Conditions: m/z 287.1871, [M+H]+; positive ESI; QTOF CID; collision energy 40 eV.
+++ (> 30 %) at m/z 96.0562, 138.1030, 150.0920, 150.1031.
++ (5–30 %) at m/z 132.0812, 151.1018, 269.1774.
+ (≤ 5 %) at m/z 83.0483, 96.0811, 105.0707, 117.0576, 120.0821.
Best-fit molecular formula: C16H22N4O
Best-matching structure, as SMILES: Cc1ccc(CO)cc1NCc1nnc2n1CCCCC2
